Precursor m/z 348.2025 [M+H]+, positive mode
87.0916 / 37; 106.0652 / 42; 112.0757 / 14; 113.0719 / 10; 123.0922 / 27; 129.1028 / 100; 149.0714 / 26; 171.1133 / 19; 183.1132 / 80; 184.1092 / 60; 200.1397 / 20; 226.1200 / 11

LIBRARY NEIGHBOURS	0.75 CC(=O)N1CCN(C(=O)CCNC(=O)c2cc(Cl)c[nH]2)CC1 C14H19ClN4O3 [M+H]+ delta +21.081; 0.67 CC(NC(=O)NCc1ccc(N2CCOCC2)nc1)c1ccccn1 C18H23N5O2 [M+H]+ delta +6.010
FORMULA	C17H25N5O3
SMILES	N(C(=O)NCCC(=O)N1CCN(C(C)=O)CC1)C(C)c1cccnc1
INSTRUMENT	Bruker timsTOF Pro 2
COLLISION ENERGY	40 eV
CCS	174.9
